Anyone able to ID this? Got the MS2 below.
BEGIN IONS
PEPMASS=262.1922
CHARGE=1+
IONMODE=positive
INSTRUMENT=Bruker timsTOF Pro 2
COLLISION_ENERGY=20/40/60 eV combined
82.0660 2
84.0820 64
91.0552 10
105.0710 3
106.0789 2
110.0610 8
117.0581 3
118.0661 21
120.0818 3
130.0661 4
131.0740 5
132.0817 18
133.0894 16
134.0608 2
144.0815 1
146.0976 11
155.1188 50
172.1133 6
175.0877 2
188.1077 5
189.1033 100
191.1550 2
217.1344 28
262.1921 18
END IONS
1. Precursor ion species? [M+H]+
2. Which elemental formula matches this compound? C15H23N3O
3. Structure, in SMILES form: Cc1ccc(NC2CCN(C(=O)NCC)CC2)cc1
